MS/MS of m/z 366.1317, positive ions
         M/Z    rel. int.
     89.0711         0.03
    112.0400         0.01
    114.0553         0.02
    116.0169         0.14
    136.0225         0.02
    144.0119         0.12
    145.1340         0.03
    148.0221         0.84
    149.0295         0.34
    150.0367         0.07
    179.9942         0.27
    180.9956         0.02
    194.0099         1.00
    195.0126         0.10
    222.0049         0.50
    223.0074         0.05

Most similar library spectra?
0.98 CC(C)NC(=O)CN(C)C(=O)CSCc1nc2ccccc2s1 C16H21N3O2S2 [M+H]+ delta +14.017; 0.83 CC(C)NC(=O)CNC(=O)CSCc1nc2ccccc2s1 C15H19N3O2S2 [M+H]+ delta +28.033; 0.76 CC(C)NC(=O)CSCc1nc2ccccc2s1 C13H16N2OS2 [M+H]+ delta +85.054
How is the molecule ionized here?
[M+H]+
Monoisotopic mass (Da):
365.1232
Composition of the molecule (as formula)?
C17H23N3O2S2
Fragment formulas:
222.0049 C10H8NOS2+, 194.0099 C9H8NS2+, 179.9942 C8H6NS2+, 149.0295 C8H7NS+, 148.0221 C8H6NS+
SMILES:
CN(CC(=O)NC(C)(C)C)C(=O)CSCc1nc2ccccc2s1
MS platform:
Bruker timsTOF Pro 2
Which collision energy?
40 eV
Collision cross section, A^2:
183.3
